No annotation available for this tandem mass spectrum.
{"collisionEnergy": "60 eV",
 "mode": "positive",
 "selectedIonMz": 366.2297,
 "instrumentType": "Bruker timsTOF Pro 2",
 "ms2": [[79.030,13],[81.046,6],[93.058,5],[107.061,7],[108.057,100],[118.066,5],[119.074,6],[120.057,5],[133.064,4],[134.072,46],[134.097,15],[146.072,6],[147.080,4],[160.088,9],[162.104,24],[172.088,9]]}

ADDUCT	[M+H]+
FORMULA	C21H27N5O
SMILES	Cc1ccccc1N1CCN(C(=O)C2CCN(c3cnccn3)CC2)CC1
